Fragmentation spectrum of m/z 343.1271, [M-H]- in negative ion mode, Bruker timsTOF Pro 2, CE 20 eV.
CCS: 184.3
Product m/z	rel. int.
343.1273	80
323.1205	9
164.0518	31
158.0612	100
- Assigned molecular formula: C19H18F2N2O2
- Annotated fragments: 323.1205 C19H16FN2O2-, 164.0518 C9H7FNO-, 158.0612 C10H8NO-
- What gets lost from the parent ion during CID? FH (hydrogen fluoride) to 323.1205
- Deduced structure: CC(NC(=O)CCc1ccc(F)cc1F)c1ccc2c(c1)CC(=O)N2
